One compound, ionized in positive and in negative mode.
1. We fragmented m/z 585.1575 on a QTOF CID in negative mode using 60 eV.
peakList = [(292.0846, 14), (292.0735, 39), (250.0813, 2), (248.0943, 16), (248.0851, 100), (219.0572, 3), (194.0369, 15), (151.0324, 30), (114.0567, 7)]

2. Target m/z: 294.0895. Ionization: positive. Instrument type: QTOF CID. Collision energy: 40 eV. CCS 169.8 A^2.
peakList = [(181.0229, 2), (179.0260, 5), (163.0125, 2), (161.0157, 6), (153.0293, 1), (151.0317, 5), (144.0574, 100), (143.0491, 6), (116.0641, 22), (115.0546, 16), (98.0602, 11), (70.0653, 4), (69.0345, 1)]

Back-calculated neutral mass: 293.0824 from 585.1575 as [2M-H]-, 293.0822 from 294.0895 as [M+H]+.
Which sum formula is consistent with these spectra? C15H16ClNO3. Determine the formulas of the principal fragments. from the [M+H]+ precursor, 161.0157 C10H6Cl+; 143.0491 C10H7O+; 116.0641 C9H8+; 115.0546 C9H7+; 98.0602 C5H8NO+. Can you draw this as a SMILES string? O=C(O)C1CCN(C(=O)C2CC2c2cccc(Cl)c2)C1.
